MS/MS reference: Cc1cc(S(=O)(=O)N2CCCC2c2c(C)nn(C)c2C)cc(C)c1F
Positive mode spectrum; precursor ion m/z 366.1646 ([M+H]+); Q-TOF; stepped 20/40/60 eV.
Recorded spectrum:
strong (>30%): 123.0609 [C8H8F+] 187.0227 [C8H8FO2S+] 256.0807 [C12H15FNO2S+] 366.1655 [C18H25FN3O2S+]
medium (5-30%): 77.0394 103.0548 [C8H7+] 136.0873 [C7H10N3+] 137.1076 [C8H13N2+] 150.1051 151.0670 178.1342 [C10H16N3+]
weak (<5%): 82.0659 111.0923 [C6H11N2+] 124.0998 [C7H12N2+] 135.0922 [C8H11N2+] 151.1123
CCS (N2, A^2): 187.5
